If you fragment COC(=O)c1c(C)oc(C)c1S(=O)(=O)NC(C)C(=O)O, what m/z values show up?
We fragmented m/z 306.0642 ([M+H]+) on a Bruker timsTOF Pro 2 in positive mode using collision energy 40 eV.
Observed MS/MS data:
strong (>30%): 228.033 [C9H10NO4S+] 184.008 [C7H6NO3S+] 187.006 [C7H7O4S+]
medium (5-30%): 138.033 150.986 110.990 [C5H3OS+] 128.053 148.040 168.997 [C7H5O3S+] 137.058 [C8H9O2+] 217.017 [C8H9O5S+] 120.055 155.020 136.040 150.056 164.016 164.072 217.011 109.030 [C6H5O2+] 152.999
